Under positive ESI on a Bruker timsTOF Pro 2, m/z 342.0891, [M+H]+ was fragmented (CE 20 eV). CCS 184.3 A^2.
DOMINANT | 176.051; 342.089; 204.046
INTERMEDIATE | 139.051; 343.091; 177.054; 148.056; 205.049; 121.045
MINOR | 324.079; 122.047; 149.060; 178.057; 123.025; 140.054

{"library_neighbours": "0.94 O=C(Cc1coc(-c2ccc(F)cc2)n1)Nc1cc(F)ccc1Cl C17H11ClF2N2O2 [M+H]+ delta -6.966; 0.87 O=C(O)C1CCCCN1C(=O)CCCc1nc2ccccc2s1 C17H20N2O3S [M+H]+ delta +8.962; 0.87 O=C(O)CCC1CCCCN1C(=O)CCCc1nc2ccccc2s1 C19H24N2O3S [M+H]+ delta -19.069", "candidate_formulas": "C19H16ClNO3 (-0.1 ppm), C11H16N7O2PS (-1.6 ppm), C17H12FN3O4 (+1.9 ppm), C11H20ClF4NO2S (-6.2 ppm); 89 CHNOPSFCl formulas within 10 ppm", "formula": "C17H12FN3O4", "precursor_ion": "C17H13FN3O4+", "fragments": "204.046 C11H7FNO2+; 176.051 C10H7FNO+; 148.056 C9H7FN+", "smiles": "O=C(Cc1coc(-c2ccc(F)cc2)n1)Nc1ccc([N+](=O)[O-])cc1", "name": "2-[2-(4-fluorophenyl)-1,3-oxazol-4-yl]-N-(4-nitrophenyl)acetamide"}
